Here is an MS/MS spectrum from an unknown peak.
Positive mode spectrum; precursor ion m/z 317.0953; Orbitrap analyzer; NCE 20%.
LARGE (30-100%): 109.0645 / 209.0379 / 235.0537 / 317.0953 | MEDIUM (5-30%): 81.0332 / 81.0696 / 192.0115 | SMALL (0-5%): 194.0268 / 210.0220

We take [M+H]+, so the intact neutral weighs 317.0953 - 1.0073 = 316.0880 Da.
The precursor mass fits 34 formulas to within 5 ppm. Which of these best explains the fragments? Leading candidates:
C16H16N2O3S -0.4 ppm, 100%
C10H15F3N2O6 -0.6 ppm, 100%
C8H18ClFN6O2S -1.4 ppm, 100%
C13H17FN2O4S -4.1 ppm, 100%
Same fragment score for C16H16N2O3S and C10H15F3N2O6; reported formula C16H16N2O3S (error -0.4 ppm, RDBE 10).
Explained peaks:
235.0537 C11H11N2O2S+, loss of C5H6O
209.0379 C9H9N2O2S+, loss of C7H8O
194.0268 C9H8NO2S+, loss of C7H9NO
192.0115 C9H6NO2S+, loss of C7H11NO
109.0645 C7H9O+, loss of C9H8N2O2S
81.0696 C6H9+, loss of C10H8N2O3S
81.0332 C5H5O+, loss of C11H12N2O2S
Annotated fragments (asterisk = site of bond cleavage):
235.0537 *C(C)NS(=O)(=O)c1cccc2cccnc12
209.0379 *NS(=O)(=O)c1cccc2cccnc12
194.0268 *S(=O)(=O)c1cccc2cccnc12
192.0115 *S(=O)(=O)c1cccc2cccnc12
The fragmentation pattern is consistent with CC(Cc1ccoc1)NS(=O)(=O)c1cccc2cccnc12, formula C16H16N2O3S.
